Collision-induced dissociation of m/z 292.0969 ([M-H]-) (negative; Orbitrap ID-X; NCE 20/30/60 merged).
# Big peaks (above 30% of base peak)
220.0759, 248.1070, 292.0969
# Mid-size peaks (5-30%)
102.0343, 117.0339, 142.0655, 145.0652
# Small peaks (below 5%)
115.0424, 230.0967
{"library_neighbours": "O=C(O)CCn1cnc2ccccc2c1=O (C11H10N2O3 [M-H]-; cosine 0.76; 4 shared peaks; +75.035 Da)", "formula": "C18H15NO3", "class": "Azoles / Oxazoles", "smiles": "C(CC(=O)O)c1nc(-c2ccccc2)c(-c2ccccc2)o1", "name": "oxaprozin"}
